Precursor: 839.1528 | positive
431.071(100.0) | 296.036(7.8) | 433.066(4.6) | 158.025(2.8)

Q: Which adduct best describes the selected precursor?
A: [2M+Na]+
Q: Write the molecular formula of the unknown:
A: C18H20N2O5S2
Q: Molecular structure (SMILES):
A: s1c2c(c(C(=O)NC3CCS(=O)(=O)C3)c1NC(=O)c1ccco1)CCCC2
Q: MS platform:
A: Bruker timsTOF Pro 2
Q: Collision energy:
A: 60 eV
Q: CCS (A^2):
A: 267.2
